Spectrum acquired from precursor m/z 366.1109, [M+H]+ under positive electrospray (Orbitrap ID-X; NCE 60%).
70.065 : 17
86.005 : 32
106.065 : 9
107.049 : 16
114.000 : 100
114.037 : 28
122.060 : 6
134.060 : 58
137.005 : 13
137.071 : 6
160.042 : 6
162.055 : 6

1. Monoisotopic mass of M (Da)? 365.1045
2. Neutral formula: C16H19N3O5S
3. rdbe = 9
4. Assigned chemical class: Beta lactams
5. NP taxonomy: Amino acids and Peptides; β-lactams; Penicillins
6. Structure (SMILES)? CC1(C)SC2C(NC(=O)C(N)c3ccc(O)cc3)C(=O)N2C1C(=O)O
7. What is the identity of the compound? amoxicillin
8. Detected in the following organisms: Podophyllum peltatum, Arundo donax
